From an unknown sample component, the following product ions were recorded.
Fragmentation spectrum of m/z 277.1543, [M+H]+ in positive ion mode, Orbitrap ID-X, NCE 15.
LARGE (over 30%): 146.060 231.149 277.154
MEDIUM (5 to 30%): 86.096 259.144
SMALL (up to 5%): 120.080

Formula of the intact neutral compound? C15H20N2O3
Functional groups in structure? carboxylic acid, urea, benzene ring
Which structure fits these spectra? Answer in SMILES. CC(C)CC(NC(=O)N1CCc2ccccc21)C(=O)O
What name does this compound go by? (Indoline-1-carbonyl)-L-leucine
